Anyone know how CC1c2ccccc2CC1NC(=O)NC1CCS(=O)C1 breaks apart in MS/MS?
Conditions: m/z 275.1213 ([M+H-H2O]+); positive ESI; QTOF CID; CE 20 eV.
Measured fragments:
HIGH (above 30% of base peak): [102.037 [C4H8NS+]	131.086 [C10H11+]]
MID (5-30%): [85.012 [C4H5S+]	145.038]
Collision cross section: 158.7
